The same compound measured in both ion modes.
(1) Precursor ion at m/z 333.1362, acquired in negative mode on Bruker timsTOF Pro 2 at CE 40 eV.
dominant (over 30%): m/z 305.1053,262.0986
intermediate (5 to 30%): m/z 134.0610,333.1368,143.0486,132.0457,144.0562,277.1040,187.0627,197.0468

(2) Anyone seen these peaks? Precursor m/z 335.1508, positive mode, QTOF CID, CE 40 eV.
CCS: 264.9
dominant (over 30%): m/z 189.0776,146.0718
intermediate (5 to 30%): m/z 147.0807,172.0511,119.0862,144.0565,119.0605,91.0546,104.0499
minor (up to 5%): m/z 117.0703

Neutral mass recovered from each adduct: 334.1435 from 333.1362 as [M-H]-, 334.1435 from 335.1508 as [M+H]+.
FORMULA	C19H18N4O2
FRAGMENTS	from the [M+H]+ precursor, 189.0776 C9H9N4O+; 172.0511 C9H6N3O+; 147.0807 C10H11O+; 146.0718 C8H8N3+; 119.0862 C9H11+
SMILES	O1CCC(NC(=O)c2ccc(-c3ncn[nH]3)cc2)c2cccc(C)c21
